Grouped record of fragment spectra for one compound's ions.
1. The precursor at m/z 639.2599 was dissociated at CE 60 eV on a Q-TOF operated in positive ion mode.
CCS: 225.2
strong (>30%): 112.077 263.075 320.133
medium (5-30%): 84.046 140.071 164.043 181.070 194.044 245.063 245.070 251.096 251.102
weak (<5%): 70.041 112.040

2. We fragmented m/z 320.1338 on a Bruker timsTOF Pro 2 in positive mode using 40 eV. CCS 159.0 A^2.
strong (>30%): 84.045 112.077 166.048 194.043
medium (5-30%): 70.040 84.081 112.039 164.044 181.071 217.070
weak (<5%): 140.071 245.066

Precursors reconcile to 319.1263 from 639.2599 as [2M+H]+; 319.1265 from 320.1338 as [M+H]+.
MolecularFormula: C12H16F3N5O2
For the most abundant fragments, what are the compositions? from the [2M+H]+ precursor, 320.133 C12H17F3N5O2+; 263.075 C9H10F3N4O2+; 140.071 C7H10NO2+; 112.077 C6H10NO+; 84.046 C4H6NO+
Suggested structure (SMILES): CCN1CC(C(=O)NCC(n2cncn2)C(F)(F)F)CC1=O
Identity: 1-ethyl-5-oxo-N-[3,3,3-trifluoro-2-(1H-1,2,4-triazol-1-yl)propyl]pyrrolidine-3-carboxamide
